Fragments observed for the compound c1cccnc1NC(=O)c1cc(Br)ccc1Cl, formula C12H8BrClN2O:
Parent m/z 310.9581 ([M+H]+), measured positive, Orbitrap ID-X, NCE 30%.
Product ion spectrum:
strong (>30%): 292.948 96.044 216.905 310.958
weak (<5%): 78.034
